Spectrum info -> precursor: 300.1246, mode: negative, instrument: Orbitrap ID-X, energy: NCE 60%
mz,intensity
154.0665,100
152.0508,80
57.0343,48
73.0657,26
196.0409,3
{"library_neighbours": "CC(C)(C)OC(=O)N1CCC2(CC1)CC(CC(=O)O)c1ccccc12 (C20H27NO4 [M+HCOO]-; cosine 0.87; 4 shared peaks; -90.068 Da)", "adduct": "[M-H]-", "candidate_formulas": "C17H19NO4 (+1.6 ppm), C14H20FNO5 (-2.2 ppm), C18H15N5 (-2.9 ppm); 14 CHNOPSFCl formulas within 5 ppm", "formula": "C17H19NO4", "smiles": "CC(C)(C)OC(=O)NC(C(=O)O)c1ccc2ccccc2c1"}
